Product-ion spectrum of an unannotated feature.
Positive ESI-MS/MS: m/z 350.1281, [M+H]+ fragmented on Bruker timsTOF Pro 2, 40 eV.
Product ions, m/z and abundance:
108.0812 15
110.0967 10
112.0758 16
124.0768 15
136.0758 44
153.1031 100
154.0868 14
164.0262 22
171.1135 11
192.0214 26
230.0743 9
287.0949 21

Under [M+H]+, neutral M equals 350.1281 - 1.0073 = 349.1208 Da.
Within 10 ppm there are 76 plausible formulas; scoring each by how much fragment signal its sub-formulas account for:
C15H19N5O3S -0.1 ppm, 91%
C13H13F2N9O -0.8 ppm, 91%
C15H17ClFN7 -2.8 ppm, 91%
C17H20ClN3O3 +4.3 ppm, 100%
C16H20N3O4P +4.8 ppm, 100%
C16H20N3O4P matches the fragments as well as C17H20ClN3O3; still, the formula is C17H20ClN3O3 (+4.3 ppm, RDBE 9).
Fragment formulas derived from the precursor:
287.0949 C16H16ClN2O+, loss of CH5NO2
192.0214 C10H7ClNO+, loss of C7H14N2O2
164.0262 C9H7ClN+, loss of C8H14N2O3
153.1031 C8H13N2O+, loss of C9H8ClNO2
136.0758 C8H10NO+, loss of C9H11ClN2O2
124.0768 C7H10NO+, loss of C10H11ClN2O2
112.0758 C6H10NO+, loss of C11H11ClN2O2
Q: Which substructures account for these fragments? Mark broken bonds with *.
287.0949 *CC1(*)CCCN(Cc2cc(-c3ccc(Cl)cc3)no2)C1
192.0214 *Cc1cc(-c2ccc(Cl)cc2)no1
153.1031 *CN1CCCC(*)(CC(N)=O)C1
124.0768 *CN1CCCC(O)(C*)C1
Candidate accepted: NC(=O)CC1(O)CCCN(Cc2cc(-c3ccc(Cl)cc3)no2)C1, C17H20ClN3O3.
